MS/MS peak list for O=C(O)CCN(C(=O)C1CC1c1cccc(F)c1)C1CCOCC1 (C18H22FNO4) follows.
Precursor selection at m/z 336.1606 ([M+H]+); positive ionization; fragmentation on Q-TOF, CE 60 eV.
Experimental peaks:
83.0300	27
99.0242	24
109.0457	422
115.0553	679
125.0392	245
133.0455	397
135.0610	480
145.0453	999
162.0491	48
163.0558	64
173.0508	75
Ion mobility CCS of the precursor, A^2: 179.1
